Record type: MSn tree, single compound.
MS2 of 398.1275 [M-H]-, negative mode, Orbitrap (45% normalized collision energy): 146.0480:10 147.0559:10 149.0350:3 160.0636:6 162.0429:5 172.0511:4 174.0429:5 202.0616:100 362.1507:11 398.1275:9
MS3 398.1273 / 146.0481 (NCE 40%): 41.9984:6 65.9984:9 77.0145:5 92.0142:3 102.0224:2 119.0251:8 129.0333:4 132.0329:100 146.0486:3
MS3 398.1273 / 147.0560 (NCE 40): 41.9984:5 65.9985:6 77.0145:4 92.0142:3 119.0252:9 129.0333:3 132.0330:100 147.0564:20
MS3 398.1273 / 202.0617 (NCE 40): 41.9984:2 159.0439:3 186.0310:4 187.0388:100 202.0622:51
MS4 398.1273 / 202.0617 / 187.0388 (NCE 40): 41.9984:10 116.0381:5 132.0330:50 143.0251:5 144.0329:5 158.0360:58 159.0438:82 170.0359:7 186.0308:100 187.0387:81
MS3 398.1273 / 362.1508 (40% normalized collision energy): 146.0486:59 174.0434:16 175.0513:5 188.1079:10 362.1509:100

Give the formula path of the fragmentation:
C21H21ClN3O3-, minus C13H14ClNO2 gives C8H7N2O-
C21H21ClN3O3-, minus C11H13ClO gives C10H8N3O2-, minus CH3 gives C9H5N3O2-
C21H21ClN3O3-, minus ClH gives C21H20N3O3-
{"formula": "C21H22ClN3O3", "smiles": "Clc1ccccc1C1(CNC(=O)c2ccc3[nH]c(=O)n(C)c3c2)CCOCC1"}
